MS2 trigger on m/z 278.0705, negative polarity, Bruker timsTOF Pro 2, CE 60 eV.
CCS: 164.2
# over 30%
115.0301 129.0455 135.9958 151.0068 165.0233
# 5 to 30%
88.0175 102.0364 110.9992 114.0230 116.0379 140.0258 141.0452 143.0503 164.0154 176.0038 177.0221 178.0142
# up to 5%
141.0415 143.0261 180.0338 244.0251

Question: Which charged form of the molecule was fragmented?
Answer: [M-H]-
Question: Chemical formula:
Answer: C13H14ClN3O2
Question: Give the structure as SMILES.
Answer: Cn1c(CNC(=O)C2(O)CC2)nc2cc(Cl)ccc21
Question: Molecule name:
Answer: N-[(5-chloro-1-methyl-1H-1,3-benzodiazol-2-yl)methyl]-1-hydroxycyclopropane-1-carboxamide
